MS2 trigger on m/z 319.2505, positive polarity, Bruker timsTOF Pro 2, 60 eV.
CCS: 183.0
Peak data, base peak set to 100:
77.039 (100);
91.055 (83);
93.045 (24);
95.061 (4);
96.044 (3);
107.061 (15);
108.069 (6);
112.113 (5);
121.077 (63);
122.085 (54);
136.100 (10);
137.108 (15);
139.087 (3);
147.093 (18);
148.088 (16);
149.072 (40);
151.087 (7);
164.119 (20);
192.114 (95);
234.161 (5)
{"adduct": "[M+H]+", "neutral_mass": "318.2420", "fragments": "192.114 C10H14N3O+; 164.119 C9H14N3+; 149.072 C8H9N2O+; 148.088 C8H10N3+; 147.093 C9H11N2+; 122.085 C7H10N2+; 121.077 C7H9N2+; 93.045 C5H5N2+", "formula": "C18H30N4O", "smiles": "C1CCN(CCN(CCC)C(=O)c2cc(CC)nnc2C)CC1", "name": "6-ethyl-3-methyl-N-[2-(piperidin-1-yl)ethyl]-N-propylpyridazine-4-carboxamide"}
